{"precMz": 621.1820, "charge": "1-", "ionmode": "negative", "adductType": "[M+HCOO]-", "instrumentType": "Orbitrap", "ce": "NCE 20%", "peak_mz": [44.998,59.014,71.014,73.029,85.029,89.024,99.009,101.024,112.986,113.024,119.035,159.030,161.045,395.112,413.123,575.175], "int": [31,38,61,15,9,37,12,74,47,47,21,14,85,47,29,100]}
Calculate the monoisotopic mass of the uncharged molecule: 576.1843
Report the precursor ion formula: C29H33O15-
Key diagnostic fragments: 113.024 = hexuronic-acid or hexose ring fragment, 59.014 = acetate or sugar cross-ring ion
Molecular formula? C28H32O13
Superclass/class: Lignan lactones / Podophyllotoxins
Anyone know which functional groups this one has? lactone; alcohol; methoxy; glycoside; benzene ring
Canonical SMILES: O=C1OCC2C(OC3OC(CO)C(O)C(O)C3O)c3cc4c(cc3C(c3cc(OC)c(OC)c(OC)c3)C12)OCO4
Which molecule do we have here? Podophyllotoxin 4-O-glucoside
Where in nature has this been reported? Sinopodophyllum hexandrum, Linum flavum, Linum catharticum and 1 more
